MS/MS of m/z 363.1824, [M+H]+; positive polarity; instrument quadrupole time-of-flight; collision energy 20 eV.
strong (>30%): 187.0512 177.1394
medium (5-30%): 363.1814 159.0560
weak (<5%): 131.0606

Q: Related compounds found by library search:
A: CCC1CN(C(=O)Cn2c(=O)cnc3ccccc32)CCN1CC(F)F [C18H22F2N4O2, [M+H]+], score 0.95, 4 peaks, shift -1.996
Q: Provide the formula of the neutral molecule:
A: C21H22N4O2
Q: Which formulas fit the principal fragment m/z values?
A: 187.0512 C10H7N2O2+, 177.1394 C11H17N2+, 159.0560 C9H7N2O+
Q: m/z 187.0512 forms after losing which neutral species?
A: C11H16N2
Q: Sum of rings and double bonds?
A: 13
Q: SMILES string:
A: Cc1cccc(N2CCN(C(=O)Cn3c(=O)cnc4ccccc43)CC2)c1
